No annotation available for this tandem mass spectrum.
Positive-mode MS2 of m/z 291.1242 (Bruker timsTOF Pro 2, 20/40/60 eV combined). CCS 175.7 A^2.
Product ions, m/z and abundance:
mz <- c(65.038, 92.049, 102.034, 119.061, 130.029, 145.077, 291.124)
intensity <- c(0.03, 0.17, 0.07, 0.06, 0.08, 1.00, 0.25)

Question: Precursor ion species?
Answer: [M+H]+
Question: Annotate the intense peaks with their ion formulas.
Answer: 145.077 C9H9N2+; 130.029 C8H4NO+; 119.061 C7H7N2+; 102.034 C7H4N+; 92.049 C6H6N+
Question: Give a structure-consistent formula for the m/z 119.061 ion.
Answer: C7H7N2+
Question: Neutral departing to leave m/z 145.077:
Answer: C8H6N2O
Question: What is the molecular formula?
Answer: C17H14N4O
Question: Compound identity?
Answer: N-[(1S)-1-(1H-1,3-benzodiazol-2-yl)ethyl]-4-cyanobenzamide
Question: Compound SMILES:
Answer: CC(NC(=O)c1ccc(C#N)cc1)c1nc2ccccc2[nH]1
